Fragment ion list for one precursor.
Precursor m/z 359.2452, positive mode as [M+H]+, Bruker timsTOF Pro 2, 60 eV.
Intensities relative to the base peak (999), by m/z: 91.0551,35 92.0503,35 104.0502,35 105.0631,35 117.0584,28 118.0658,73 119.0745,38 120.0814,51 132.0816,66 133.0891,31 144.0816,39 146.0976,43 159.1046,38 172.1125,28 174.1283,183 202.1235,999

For [M+H]+ the neutral molecule weighs 359.2452 - 1.0073 = 358.2379.
formula_candidates=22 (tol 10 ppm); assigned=C20H30N4O2; error=+2.9 ppm; rdbe=8
Peak-by-peak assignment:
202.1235 C13H16NO+, loss of C7H15N3O
174.1283 C12H16N+, loss of C8H15N3O2
146.0976 C10H12N+, loss of C10H19N3O2
144.0816 C10H10N+, loss of C10H21N3O2
132.0816 C9H10N+, loss of C11H21N3O2
120.0814 C8H10N+, loss of C12H21N3O2
118.0658 C8H8N+, loss of C12H23N3O2
Substructures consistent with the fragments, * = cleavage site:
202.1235 *C(=O)c1ccc(N2CCCCCC2)cc1
174.1283 *c1ccc(N2CCCCCC2)cc1
Note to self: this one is CNC(=O)NC1CCN(C(=O)c2ccc(N3CCCCCC3)cc2)CC1, C20H30N4O2.
